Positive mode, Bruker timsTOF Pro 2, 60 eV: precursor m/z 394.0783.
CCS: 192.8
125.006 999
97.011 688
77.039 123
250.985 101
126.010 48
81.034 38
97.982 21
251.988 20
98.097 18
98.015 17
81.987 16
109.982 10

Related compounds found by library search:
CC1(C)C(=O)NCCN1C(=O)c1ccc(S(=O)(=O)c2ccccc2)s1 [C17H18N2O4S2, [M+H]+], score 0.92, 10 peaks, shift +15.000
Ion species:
[M+H]+
Uncharged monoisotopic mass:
393.0705
Which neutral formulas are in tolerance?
C18H19NO5S2 (+1.4 ppm), C10H19Cl2F2N7OS (-1.7 ppm), C13H20ClN5O3S2 (+3.6 ppm), C15H21Cl2N3O3S (+7.5 ppm), C13H17F2N5O3S2 (-7.8 ppm); 179 CHNOPSFCl formulas within 10 ppm
Formula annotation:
C18H19NO5S2
Give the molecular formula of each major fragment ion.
250.985 C11H7O3S2+, 125.006 C6H5OS+, 97.011 C5H5S+, 81.034 C5H5O+, 77.039 C6H5+
Any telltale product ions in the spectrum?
77.039 = phenyl
Unsaturation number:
10
Elucidated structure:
CC1C(C(=O)O)CCCN1C(=O)c1ccc(S(=O)(=O)c2ccccc2)s1
